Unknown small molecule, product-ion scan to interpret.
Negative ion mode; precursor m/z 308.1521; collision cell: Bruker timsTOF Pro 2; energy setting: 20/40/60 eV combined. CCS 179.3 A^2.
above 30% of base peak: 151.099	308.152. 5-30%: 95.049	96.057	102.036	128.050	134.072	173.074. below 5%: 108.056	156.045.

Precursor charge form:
[M-H]-
Formula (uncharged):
C17H19N5O
Deduced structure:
N(C(=O)CCc1ccc(C#N)cc1)C1CCc2nnc(C)n2C1
